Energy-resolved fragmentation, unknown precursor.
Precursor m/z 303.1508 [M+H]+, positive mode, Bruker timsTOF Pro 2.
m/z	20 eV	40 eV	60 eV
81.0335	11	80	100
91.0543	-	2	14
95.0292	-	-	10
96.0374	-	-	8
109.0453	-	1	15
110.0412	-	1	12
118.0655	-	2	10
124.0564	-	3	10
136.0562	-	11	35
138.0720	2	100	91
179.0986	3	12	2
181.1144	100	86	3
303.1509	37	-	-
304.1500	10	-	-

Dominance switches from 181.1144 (C10H14FN2+) to 81.0335 (C5H5O+) across the collision energy range.
{"fragments": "181.1144 C10H14FN2+; 179.0986 C10H12FN2+; 138.0720 C8H9FN+; 136.0562 C8H7FN+; 124.0564 C7H7FN+; 118.0655 C8H8N+; 110.0412 C6H5FN+; 109.0453 C7H6F+", "formula": "C17H19FN2O2", "smiles": "c1cc(N2CCN(C(=O)CCc3ccco3)CC2)ccc1F"}
